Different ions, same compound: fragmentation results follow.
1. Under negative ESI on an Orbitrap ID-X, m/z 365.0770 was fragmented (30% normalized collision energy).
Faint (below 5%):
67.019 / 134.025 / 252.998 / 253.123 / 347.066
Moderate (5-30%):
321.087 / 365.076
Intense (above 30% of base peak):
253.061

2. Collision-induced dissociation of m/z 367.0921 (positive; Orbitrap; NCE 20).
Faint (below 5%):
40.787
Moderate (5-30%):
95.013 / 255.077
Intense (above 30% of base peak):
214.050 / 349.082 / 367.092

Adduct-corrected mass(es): 366.0843 from 365.0770 as [M-H]-; 366.0848 from 367.0921 as [M+H]+.
Question: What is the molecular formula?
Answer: C19H14N2O6
Question: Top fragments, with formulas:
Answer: from the [M+H]+ precursor, 349.082 C19H13N2O5+; 255.077 C14H11N2O3+; 214.050 C12H8NO3+; 95.013 C5H3O2+
Question: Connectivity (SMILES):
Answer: O=C(Nc1ccc(O)c(C(=O)O)c1)c1cccc(NC(=O)c2ccco2)c1
